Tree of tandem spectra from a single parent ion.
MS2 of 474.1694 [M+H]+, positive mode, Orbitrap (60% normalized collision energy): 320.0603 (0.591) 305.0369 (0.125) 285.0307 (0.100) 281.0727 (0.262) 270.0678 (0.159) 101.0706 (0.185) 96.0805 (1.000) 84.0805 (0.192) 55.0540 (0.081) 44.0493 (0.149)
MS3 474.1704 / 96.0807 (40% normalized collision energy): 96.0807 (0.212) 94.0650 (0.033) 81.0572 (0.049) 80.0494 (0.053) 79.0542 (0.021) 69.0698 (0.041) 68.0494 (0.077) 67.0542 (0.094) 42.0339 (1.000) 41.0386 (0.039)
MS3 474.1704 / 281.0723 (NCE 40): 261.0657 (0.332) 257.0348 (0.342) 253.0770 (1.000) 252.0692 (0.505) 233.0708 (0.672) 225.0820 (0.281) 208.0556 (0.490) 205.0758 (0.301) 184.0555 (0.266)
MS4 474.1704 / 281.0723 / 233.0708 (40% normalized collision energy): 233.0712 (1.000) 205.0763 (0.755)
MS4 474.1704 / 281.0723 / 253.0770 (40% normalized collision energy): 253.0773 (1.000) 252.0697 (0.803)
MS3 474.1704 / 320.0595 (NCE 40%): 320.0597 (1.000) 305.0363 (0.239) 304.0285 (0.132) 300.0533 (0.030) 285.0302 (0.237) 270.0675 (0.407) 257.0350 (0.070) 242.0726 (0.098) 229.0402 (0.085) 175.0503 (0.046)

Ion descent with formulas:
C23H26ClFN5O3+, minus C17H16ClFN4O3 gives C6H10N+
C23H26ClFN5O3+, minus C7H16ClN3O gives C16H10FN2O2+, minus CO gives C15H10FN2O+
C23H26ClFN5O3+, minus C8H14N2O gives C15H12ClFN3O2+
Question: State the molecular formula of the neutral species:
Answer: C23H25ClFN5O3
Question: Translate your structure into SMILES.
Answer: C1(Oc2cc3c(Nc4cccc(Cl)c4F)ncnc3cc2OC)CCN(CC(=O)NC)CC1
Question: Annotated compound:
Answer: Sapitinib
